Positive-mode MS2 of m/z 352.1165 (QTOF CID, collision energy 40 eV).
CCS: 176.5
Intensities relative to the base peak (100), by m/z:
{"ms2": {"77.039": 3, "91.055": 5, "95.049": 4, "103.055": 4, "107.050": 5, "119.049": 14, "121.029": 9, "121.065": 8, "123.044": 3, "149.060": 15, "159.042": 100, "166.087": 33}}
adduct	[M+H]+
neutral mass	351.1082
diagnostic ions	91.055 = benzyl/tropylium; 77.039 = phenyl
formula	C18H16F3NO3
rdbe	10
groups	amide; benzene ring; trifluoromethyl
smiles	O=C(Cc1cccc(C(F)(F)F)c1)NCC1COc2ccccc2O1
